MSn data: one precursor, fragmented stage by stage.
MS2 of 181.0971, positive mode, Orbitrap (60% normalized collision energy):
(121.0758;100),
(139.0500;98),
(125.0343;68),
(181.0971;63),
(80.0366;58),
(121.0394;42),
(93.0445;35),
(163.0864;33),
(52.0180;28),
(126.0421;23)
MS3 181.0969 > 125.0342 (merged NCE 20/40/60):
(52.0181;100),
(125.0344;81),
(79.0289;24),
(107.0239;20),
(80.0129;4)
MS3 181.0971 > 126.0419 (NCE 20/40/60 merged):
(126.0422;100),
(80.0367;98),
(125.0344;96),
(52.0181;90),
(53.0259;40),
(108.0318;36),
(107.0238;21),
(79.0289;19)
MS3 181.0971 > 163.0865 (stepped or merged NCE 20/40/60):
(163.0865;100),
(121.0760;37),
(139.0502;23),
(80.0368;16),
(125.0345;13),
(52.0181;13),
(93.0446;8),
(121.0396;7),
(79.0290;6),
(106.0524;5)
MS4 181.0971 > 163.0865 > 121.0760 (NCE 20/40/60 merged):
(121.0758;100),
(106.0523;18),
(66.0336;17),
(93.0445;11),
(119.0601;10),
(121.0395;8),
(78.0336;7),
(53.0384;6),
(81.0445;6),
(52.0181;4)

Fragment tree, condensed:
C9H13N2O2+ -(C4H8)-> C5H5N2O2+
C9H13N2O2+ -(C4H7)-> C5H6N2O2+
C9H13N2O2+ -(H2O)-> C9H11N2O+ -(C2H2O)-> C7H9N2+
Ion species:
[M+H]+
Formula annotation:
C9H12N2O2
Write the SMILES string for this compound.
CC1CCCc2nc(C(=O)O)cn21
Compound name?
5-Methyl-5H,6H,7H,8H-imidazo[1,2-a]pyridine-2-carboxylic acid
